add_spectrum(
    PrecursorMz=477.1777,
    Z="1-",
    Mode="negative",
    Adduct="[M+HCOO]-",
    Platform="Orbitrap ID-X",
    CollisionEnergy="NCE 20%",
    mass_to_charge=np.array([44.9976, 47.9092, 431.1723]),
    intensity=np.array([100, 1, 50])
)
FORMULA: C24H24N4O4
NEUTRAL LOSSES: CH2O2 (formic acid from the adduct) to 431.1723
SMILES: CC(C)Cc1nnc(-c2cc3ccccc3n2CC(=O)NCc2ccc3c(c2)OCO3)o1
